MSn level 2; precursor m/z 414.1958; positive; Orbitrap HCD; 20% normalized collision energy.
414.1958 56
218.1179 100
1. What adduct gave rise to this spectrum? [M+H]+
2. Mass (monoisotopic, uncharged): 413.1870
3. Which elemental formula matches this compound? C23H28ClN3O2
4. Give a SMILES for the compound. COc1cccc2c1CCC(=O)N2CCCN1CCN(c2cccc(Cl)c2)CC1
